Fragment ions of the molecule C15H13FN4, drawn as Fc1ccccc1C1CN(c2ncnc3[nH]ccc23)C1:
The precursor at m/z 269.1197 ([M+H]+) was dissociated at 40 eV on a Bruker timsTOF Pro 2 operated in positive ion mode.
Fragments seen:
147.0671	999	C7H7N4+
118.0405	456	C6H4N3+
109.0453	399	C7H6F+
159.0672	257	C8H7N4+
135.0619	114	C9H8F+
115.0548	104	C9H7+
133.0457	45	C9H6F+
120.0563	44	C6H6N3+
269.1207	34	C15H14FN4+
93.0453	32
133.0641	29
83.0302	26
134.0556	25
